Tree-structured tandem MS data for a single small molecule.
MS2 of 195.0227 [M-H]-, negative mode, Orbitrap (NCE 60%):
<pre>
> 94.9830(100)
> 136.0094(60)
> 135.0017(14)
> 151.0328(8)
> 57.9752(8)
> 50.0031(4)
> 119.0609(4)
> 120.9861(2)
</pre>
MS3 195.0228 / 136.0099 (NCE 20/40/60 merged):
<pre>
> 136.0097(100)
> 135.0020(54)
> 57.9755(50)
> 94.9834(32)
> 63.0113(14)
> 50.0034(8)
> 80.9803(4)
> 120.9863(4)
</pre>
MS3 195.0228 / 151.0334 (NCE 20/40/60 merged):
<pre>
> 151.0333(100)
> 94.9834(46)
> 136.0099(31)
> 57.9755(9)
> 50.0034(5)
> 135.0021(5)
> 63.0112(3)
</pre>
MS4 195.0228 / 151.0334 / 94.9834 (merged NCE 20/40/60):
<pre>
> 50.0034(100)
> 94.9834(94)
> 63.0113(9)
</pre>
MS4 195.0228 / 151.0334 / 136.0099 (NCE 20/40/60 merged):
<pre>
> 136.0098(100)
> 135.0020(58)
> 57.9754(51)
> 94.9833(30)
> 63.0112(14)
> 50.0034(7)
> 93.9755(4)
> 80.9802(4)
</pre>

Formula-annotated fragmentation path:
C8H7N2O2S-, minus C2H3O2 gives C6H4N2S-
C8H7N2O2S-, minus CO2 gives C7H7N2S-, minus CH3 gives C6H4N2S-
1. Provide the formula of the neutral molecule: C8H8N2O2S
2. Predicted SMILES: Cc1nn(C)c2sc(C(=O)O)cc12
